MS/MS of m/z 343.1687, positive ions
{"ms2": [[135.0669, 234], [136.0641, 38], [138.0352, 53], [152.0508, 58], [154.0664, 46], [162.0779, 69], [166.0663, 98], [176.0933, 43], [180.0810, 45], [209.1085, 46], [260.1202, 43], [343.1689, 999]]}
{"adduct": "[M+H]+", "formula": "C17H19FN6O", "precursor_ion": "C17H20FN6O+", "groups": "methoxy; aniline nitrogen; benzene ring; piperazine; aryl fluoride", "smiles": "COc1cc(N2CCN(c3ccc4nnc(C)n4n3)CC2)ccc1F", "instrument": "Bruker timsTOF Pro 2", "collision_energy": "stepped 20/40/60 eV", "ccs": "187.3"}
